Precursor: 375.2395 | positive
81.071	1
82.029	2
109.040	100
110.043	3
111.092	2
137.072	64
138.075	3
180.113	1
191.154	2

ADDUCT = [M+H]+
FORMULA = C20H30N4O3
PRECURSOR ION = C20H31N4O3+
FRAGMENTS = 137.072 C7H9N2O+; 109.040 C5H5N2O+
SMILES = CCn1ncc(C(=O)N2CCN(C(=O)C3CC3)C3(CCOCC3)CC2)c1C
NAME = 7-cyclopropanecarbonyl-10-(1-ethyl-5-methyl-1H-pyrazole-4-carbonyl)-3-oxa-7,10-diazaspiro[5.6]dodecane
INSTRUMENT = Bruker timsTOF Pro 2
COLLISION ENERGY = 60 eV
CCS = 186.5
